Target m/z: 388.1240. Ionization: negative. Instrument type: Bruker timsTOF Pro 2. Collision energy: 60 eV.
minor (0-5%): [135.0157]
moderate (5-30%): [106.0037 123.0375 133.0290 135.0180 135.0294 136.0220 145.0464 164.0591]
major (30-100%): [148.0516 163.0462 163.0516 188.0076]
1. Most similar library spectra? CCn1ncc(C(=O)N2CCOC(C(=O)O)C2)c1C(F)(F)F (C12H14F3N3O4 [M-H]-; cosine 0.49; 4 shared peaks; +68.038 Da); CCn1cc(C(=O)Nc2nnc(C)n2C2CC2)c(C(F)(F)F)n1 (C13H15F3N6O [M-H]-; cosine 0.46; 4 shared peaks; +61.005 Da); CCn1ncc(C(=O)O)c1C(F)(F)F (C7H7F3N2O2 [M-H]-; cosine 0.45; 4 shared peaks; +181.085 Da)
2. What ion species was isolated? [M+HCOO]-
3. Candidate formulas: C14H16F3N5O2 (+0.5 ppm), C13H27Cl2N3OS (+1.8 ppm), C12H15F6N5 (+7.7 ppm), C13H24Cl2FN3O2 (+8.3 ppm); 58 CHNOPSFCl formulas within 10 ppm
4. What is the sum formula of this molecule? C14H16F3N5O2
5. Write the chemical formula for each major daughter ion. 188.0076 C6HF3N3O-, 163.0516 C8H7N2O2-, 148.0516 C7H6N3O-, 135.0180 C4H2F3N2-
6. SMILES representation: CCn1cc(C(=O)NC2CC(O)C2n2cccn2)c(C(F)(F)F)n1
7. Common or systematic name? 1-ethyl-N-[(1S,2R,3R)-3-hydroxy-2-(1H-pyrazol-1-yl)cyclobutyl]-3-(trifluoromethyl)-1H-pyrazole-4-carboxamide
